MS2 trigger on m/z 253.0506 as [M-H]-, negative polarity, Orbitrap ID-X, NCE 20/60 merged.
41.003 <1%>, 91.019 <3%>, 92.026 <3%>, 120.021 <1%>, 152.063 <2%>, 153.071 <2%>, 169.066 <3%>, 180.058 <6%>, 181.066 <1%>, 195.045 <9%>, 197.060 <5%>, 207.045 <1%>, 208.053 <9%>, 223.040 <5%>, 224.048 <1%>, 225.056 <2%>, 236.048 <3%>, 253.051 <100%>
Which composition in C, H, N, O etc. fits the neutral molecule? C15H10O4. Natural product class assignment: Shikimates and Phenylpropanoids; Flavonoids; Flavonols. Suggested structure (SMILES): O=c1c(O)c(-c2ccccc2)oc2cc(O)ccc12. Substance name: 3,7-dihydroxyflavone. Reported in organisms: Zuccagnia punctata.
